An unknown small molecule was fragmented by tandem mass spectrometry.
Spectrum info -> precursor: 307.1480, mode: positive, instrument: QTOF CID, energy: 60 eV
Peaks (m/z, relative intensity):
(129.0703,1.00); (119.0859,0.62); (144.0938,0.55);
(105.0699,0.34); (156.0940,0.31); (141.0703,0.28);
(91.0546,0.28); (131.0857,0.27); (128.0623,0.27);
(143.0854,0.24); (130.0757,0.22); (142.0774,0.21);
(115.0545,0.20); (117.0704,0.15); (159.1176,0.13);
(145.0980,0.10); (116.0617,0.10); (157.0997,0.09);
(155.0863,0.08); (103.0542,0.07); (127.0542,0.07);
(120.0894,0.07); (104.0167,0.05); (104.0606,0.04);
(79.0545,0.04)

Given [M+H]+, one obtains M = 307.1480 - 1.0073 = 306.1407 Da.
Accurate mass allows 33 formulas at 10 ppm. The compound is C16H22N2O2S (+1.7 ppm, 7 rings plus double bonds).
Fragment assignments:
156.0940 C12H12+, loss of C4H11N2O2S
144.0938 C11H12+, loss of C5H11N2O2S
141.0703 C11H9+, loss of C5H14N2O2S
131.0857 C10H11+, loss of C6H12N2O2S
129.0703 C10H9+, loss of C6H14N2O2S
128.0623 C10H8+, loss of C6H15N2O2S
119.0859 C9H11+, loss of C7H12N2O2S
105.0699 C8H9+, loss of C8H14N2O2S
91.0546 C7H7+, loss of C9H16N2O2S; benzyl/tropylium
Bond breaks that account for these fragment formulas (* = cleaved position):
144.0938 *CCC(*)c1ccc(C)c(C)c1
131.0857 *CC(*)c1ccc(C)c(C)c1
129.0703 *CC(*)c1ccc(C)c(C)c1
119.0859 *C(*)c1ccc(C)c(C)c1
Confirmed: Cc1ccc(C2CCCN2C(=O)CSCC(N)=O)cc1C (C16H22N2O2S).
